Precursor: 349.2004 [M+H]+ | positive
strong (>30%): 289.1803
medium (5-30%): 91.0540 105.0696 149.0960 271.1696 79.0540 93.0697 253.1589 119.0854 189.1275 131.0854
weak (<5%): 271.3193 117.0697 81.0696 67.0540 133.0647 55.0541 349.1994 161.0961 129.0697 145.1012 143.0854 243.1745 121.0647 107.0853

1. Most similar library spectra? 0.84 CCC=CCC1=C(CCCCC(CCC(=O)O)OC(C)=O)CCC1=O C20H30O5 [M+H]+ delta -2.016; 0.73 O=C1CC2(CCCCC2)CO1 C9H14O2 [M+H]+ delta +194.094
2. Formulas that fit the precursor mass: C14H21FN10 (-1.0 ppm), C20H28O5 (-1.6 ppm), C21H32S2 (-4.1 ppm); 16 CHNOPSFCl formulas within 5 ppm
3. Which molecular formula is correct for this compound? C20H28O5
4. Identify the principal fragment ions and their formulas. 289.1803 C18H25O3+, 271.1696 C18H23O2+, 149.0960 C10H13O+, 105.0696 C8H9+, 91.0540 C7H7+
5. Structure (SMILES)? CCC=CCC1C(=O)C=CC1(CCCCC1CCC(=O)O1)OC(C)=O
6. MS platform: Orbitrap ID-X
7. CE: NCE 15/20/60 merged
